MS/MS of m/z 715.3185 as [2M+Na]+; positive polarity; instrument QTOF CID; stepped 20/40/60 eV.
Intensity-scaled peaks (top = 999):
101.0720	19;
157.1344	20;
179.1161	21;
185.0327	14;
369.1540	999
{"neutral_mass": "346.1641", "formula": "C17H22N4O4", "smiles": "CN(CC(=O)NC(C)(C)C)Cc1nc(-c2ccc3c(c2)OCO3)no1"}
